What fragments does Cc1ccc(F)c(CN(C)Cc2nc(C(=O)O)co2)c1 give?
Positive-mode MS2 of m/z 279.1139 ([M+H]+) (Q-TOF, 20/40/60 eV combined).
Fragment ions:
77.0389|10,97.0456|3,
103.0550|11,123.0614|100,
166.1035|50,279.1134|2
CCS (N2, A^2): 162.1
